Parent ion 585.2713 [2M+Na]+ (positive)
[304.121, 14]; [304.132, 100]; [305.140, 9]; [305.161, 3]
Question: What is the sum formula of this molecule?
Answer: C18H19NO2
Question: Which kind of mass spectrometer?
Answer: Bruker timsTOF Pro 2
Question: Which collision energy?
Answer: 20 eV
Question: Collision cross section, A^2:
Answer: 235.9
